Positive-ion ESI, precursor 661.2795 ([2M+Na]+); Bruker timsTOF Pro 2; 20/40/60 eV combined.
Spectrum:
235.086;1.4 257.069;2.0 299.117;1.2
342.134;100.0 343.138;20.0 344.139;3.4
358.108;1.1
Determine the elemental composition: C15H18FN5O2. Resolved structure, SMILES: CC(C)n1nnnc1-c1ccc(NC(=O)C2CCCO2)cc1F.
